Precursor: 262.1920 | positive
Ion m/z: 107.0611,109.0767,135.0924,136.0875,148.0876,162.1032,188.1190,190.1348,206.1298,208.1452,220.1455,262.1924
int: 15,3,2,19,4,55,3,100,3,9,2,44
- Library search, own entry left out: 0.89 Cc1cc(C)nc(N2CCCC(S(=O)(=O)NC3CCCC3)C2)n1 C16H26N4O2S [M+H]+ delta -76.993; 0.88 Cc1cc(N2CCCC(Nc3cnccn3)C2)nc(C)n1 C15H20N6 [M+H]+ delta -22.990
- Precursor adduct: [M+H]+
- Mass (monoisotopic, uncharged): 261.1841
- Formula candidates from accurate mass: C12H24FN3O2 (-2.0 ppm), C15H23N3O (+2.3 ppm), C13H28NO2P (-4.0 ppm), C14H28ClNO (-4.7 ppm), C8H20FN9 (+8.2 ppm)
- State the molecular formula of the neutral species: C15H23N3O
- rdbe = 6
- Canonical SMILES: Cc1cc(C)nc(N2CCCC(OCC3CC3)C2)n1
- MS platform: Bruker timsTOF Pro 2
- Which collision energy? 20/40/60 eV combined
- CCS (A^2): 160.2
